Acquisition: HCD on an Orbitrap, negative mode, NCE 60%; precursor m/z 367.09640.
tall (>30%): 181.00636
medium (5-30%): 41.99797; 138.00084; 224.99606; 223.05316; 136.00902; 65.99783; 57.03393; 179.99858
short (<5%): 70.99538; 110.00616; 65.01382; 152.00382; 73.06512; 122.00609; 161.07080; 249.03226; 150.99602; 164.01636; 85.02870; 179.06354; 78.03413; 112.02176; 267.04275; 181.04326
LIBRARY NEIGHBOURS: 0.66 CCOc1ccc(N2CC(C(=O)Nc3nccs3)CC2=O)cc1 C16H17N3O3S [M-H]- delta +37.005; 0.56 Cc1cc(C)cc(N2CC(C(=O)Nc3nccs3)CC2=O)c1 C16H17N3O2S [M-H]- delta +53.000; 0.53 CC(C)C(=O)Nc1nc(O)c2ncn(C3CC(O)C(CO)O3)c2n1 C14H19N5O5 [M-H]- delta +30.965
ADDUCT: [M-H]-
CANDIDATE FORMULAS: C11H21ClN6O4S (+0.9 ppm), C16H20N2O6S (-1.4 ppm), C11H19Cl2FN8O (-1.7 ppm), C18H21ClO6 (+2.7 ppm); 66 CHNOPSFCl formulas within 5 ppm
FORMULA: C16H20N2O6S
FRAGMENTS: 224.99606 C8H5N2O4S-; 223.05316 C10H11N2O2S-; 181.00636 C7H5N2O2S-; 136.00902 C6H4N2S-; 41.99797 CNO-
RDBE: 8
SMILES: O=C(OC(C)(C)C)C(C)(C)n1c(=O)[nH]c2sc(C(=O)O)c(C)c2c1=O
